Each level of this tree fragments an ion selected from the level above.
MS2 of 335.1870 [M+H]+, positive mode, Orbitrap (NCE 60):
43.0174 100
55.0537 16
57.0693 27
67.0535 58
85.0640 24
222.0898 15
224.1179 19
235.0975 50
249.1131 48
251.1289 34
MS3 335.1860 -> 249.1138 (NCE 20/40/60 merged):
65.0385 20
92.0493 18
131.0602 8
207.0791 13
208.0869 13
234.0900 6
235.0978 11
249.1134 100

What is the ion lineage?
C20H23N4O+ -(C5H10O)-> C15H13N4+
- Best-fit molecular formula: C20H22N4O
- Structure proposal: CCc1c(C)c(C#N)c2nc3ccccc3n2c1NCC1CCCO1
